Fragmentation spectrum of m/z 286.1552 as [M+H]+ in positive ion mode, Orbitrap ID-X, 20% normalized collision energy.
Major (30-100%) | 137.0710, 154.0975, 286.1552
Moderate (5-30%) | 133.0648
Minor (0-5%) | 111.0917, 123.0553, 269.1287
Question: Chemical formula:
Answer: C16H19N3O2
Question: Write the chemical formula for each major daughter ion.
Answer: 269.1287 C16H17N2O2+, 154.0975 C7H12N3O+, 137.0710 C7H9N2O+, 133.0648 C9H9O+
Question: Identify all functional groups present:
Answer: amide, alcohol, benzene ring, pyrazole
Question: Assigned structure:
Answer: CCc1nn(C)cc1C(=O)NC1c2ccccc2CC1O
